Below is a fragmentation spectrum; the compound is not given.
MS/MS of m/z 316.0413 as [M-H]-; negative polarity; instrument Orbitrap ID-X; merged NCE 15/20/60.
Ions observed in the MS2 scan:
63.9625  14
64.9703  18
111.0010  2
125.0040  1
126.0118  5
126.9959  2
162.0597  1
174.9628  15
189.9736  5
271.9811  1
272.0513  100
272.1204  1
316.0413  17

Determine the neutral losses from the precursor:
CO2 (carbon dioxide) to 272.0513
What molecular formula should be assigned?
C13H16ClNO4S
SMILES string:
C(=O)(O)CC1CCCCN1S(=O)(=O)c1ccc(Cl)cc1
